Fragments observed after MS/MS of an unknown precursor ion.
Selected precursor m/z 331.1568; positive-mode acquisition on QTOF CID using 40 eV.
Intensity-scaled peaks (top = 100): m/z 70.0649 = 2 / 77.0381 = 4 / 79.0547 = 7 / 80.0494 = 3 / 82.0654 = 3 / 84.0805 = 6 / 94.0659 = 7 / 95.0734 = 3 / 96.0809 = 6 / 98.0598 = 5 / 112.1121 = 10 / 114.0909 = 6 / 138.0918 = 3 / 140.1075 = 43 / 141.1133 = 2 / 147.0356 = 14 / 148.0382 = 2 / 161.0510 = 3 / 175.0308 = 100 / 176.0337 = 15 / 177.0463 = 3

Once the [M+H]+ adduct is accounted for, M = 331.1568 - 1.0073 = 330.1495 Da.
49 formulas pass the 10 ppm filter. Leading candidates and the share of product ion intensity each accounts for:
C18H23N2O2P -0.6 ppm, 94%
C8H21F2N8O2P +0.6 ppm, 93%
C17H19FN4O2 +1.0 ppm, 100%
C10H19FN10S -1.1 ppm, 100%
Although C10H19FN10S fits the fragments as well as C17H19FN4O2 does, the formula is C17H19FN4O2 (+1.0 ppm, RDBE 10).
Can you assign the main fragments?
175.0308 C9H4FN2O+, loss of C8H16N2O
147.0356 C8H4FN2+, loss of C9H16N2O2
140.1075 C8H14NO+, loss of C9H6FN3O
114.0909 C6H12NO+, loss of C11H8FN3O
112.1121 C7H14N+, loss of C10H6FN3O2
84.0805 C5H10N+, loss of C12H10FN3O2
79.0547 C6H7+, loss of C11H13FN4O2
Fragment-to-structure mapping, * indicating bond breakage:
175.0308 *C(=O)c1cc2nccnc2cc1F
147.0356 *c1cc2nccnc2cc1F
140.1075 *CC1CN(C2CC2)CCO1
114.0909 *CN(CCO*)C1CC1
Our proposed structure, O=C(NCC1CN(C2CC2)CCO1)c1cc2nccnc2cc1F, matches the formula C17H19FN4O2.
